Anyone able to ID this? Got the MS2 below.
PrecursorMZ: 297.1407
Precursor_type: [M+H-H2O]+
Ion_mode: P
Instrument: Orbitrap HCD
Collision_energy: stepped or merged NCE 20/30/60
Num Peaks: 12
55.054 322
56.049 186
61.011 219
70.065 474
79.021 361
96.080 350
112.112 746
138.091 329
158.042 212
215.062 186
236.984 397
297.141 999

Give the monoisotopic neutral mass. 314.1442
Composition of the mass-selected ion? C15H19F2N2O2+
What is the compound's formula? C15H20F2N2O3
Degrees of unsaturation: 6
SMILES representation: CCC1(O)CCN(C(=O)Nc2cc(F)c(F)cc2OC)CC1
